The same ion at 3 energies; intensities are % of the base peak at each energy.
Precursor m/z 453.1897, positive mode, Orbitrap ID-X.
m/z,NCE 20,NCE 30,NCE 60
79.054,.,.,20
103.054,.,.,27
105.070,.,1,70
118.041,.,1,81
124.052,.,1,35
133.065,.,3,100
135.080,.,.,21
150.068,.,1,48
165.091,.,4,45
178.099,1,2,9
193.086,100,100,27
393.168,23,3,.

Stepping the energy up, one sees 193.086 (C11H13O3+) lose its lead to 133.065 (C9H9O+).
- Determine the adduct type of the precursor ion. [M+Na]+
- Major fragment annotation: 393.168 C22H26NaO5+; 193.086 C11H13O3+; 165.091 C10H13O2+; 150.068 C9H10O2+; 135.080 C9H11O+; 133.065 C9H9O+; 124.052 C7H8O2+; 118.041 C8H6O+
- Molecular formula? C24H30O7
- SMILES: C=CCc1cc(OC)c(OC(C)C(OC(C)=O)c2ccc(OC)c(OC)c2)c(OC)c1
- Molecule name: Maceneolignan H
- Reported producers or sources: Myristica fragrans
